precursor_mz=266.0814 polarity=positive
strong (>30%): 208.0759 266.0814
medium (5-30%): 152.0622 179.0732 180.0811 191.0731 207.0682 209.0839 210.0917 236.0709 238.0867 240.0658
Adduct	[M]+
Formula	C16H12NO3+
Class	Organoheterocyclic compounds / Quinolines and derivatives
Name	Ungeremine
Smiles	Oc1cc2c3c(c1)c1cc4c(cc1c[n+]3CC2)OCO4
Main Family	Amaryllidaceae
Instrument	Orbitrap ID-X
Collision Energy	75% (normalized)
